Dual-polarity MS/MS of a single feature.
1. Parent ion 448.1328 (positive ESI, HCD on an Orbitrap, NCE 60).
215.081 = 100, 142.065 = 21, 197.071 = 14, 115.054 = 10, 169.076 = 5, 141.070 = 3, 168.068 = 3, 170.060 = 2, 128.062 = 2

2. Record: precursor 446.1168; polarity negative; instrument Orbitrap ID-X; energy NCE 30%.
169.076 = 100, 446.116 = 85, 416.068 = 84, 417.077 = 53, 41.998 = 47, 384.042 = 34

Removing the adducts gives 447.1255 from 448.1328 as [M+H]+, 447.1241 from 446.1168 as [M-H]-.
Formula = C24H21N3O4S
Fragments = from the [M+H]+ precursor, 197.071 C12H9N2O+; 169.076 C11H9N2+
Name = METHYL 5-{1H,4H,5H-BENZO[G]INDAZOLE-3-AMIDO}-3-ETHOXY-1-BENZOTHIOPHENE-2-CARBOXYLATE
Smiles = CCOc1c(C(=O)OC)sc2ccc(NC(=O)c3[nH]nc4c3CCc3ccccc3-4)cc12
